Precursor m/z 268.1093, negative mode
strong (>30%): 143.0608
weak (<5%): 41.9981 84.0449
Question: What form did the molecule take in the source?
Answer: [M-H]-
Question: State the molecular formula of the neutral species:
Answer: C15H15N3O2
Question: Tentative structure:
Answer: O=C(CNC(=O)C1CC1)Nc1cccc2ncccc12
Question: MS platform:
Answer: Orbitrap ID-X
Question: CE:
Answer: 60% (normalized)
